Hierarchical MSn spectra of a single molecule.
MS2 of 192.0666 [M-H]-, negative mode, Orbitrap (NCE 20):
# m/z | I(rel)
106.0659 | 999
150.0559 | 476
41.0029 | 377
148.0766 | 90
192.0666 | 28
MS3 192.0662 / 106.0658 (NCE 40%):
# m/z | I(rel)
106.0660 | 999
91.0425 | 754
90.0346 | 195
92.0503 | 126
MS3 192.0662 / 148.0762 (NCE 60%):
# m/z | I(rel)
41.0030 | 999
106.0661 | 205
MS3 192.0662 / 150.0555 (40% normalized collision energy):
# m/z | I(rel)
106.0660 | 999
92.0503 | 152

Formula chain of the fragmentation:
C10H10NO3-, minus C3H2O3 gives C7H8N-
C10H10NO3-, minus CO2 gives C9H10NO-
C10H10NO3-, minus C2H2O gives C8H8NO2-
FORMULA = C10H11NO3
SMILES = CC(=O)N(C)c1ccccc1C(=O)O
